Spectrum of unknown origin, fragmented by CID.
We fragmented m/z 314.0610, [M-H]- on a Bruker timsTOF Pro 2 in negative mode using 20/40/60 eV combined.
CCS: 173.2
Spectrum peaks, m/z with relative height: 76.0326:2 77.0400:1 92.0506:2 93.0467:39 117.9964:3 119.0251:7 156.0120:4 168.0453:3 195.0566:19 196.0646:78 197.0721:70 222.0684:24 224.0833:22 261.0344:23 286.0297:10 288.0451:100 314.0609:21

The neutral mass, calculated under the [M-H]- assumption, is 314.0610 + 1.0073 = 315.0683 Da.
We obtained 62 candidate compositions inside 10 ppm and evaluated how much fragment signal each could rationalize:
C7H15ClFN7O2S +0.7 ppm, 72%
C15H13N3O3S +1.6 ppm, 88%
C11H12F2N5O2P -4.4 ppm, 65%
Formula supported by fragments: C15H13N3O3S, +1.6 ppm, RDBE 11.
The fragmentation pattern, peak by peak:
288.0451 C13H10N3O3S-, loss of acetylene (C2H2)
261.0344 C12H9N2O3S-, loss of C3H3N
197.0721 C12H9N2O-, loss of C3H3NO2S
196.0646 C12H8N2O-, loss of C3H4NO2S
195.0566 C12H7N2O-, loss of C3H5NO2S
119.0251 C6H3N2O-, loss of C9H9NO2S
93.0467 C5H5N2-, loss of C10H7NO3S
Hit: 3-[(prop-2-yn-1-yl)sulfamoyl]-N-(pyridin-4-yl)benzamide, C15H13N3O3S, C#CCNS(=O)(=O)c1cccc(C(=O)Nc2ccncc2)c1
